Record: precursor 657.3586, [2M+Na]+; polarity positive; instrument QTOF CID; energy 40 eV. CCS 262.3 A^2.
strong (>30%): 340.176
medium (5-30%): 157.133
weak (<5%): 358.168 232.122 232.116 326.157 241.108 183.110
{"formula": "C16H23N5O2", "smiles": "C1CCCC(c2cc(-c3nc(C(C)(C)NC(C)=O)no3)[nH]n2)C1"}
